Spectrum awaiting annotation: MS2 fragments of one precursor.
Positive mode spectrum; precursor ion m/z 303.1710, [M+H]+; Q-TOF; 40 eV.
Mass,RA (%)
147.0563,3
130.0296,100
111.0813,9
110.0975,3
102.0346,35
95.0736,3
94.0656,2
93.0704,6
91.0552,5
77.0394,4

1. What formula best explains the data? C17H22N2O3
2. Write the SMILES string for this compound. CCOC1CC(CO)(NC(=O)c2cccc(C#N)c2)C1(C)C
